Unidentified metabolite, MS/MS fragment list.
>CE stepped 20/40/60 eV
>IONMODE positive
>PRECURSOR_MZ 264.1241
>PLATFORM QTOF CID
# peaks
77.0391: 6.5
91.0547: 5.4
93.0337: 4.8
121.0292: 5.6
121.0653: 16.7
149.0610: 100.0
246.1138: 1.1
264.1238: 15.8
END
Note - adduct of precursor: [M+H]+. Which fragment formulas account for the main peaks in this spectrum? 149.0610 C9H9O2+, 121.0653 C8H9O+, 121.0292 C7H5O2+, 91.0547 C7H7+, 77.0391 C6H5+. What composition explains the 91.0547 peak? C7H7+. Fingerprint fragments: 77.0391 = phenyl. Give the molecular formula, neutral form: C14H17NO4. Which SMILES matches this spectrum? CCOc1cccc(C(=O)N2CCC(C(=O)O)C2)c1.
